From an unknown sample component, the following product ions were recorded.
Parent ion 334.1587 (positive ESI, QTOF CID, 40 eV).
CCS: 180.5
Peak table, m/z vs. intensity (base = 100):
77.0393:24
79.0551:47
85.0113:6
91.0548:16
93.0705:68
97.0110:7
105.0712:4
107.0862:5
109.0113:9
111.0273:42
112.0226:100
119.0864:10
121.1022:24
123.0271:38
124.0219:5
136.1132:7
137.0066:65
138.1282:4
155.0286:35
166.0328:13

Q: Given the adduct [M+H]+, what is the neutral mass? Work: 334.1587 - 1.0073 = 333.1514 Da.
Even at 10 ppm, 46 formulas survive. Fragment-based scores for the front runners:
C17H23N3O2S +1.0 ppm, 100%
C14H24FN3O3S -2.5 ppm, 100%
C12H24ClN7S +3.5 ppm, 100%
C15H28NO3PS -4.0 ppm, 100%
C10H20FN9OS +5.6 ppm, 100%
No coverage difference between C17H23N3O2S and C12H24ClN7S was observed; formula = C17H23N3O2S (+1.0 ppm, RDBE 8).
Sub-formulas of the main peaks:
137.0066 C7H5OS+, loss of C10H19N3O
112.0226 C5H6NS+, loss of C12H18N2O2
111.0273 C6H7S+, loss of C11H17N3O2
93.0705 C7H9+, loss of C10H15N3O2S
79.0551 C6H7+, loss of C11H17N3O2S
Cleavage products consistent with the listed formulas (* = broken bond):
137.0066 *C(=O)CC(*)c1cccs1
112.0226 *NC(*)c1cccs1
111.0273 *CC(*)c1cccs1
The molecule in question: (3-{1-cyclopropyl-2-azaspiro[3.3]heptan-2-yl}-3-oxo-1-(thiophen-2-yl)propyl)urea (C17H23N3O2S), SMILES NC(=O)NC(CC(=O)N1CC2(CCC2)C1C1CC1)c1cccs1.
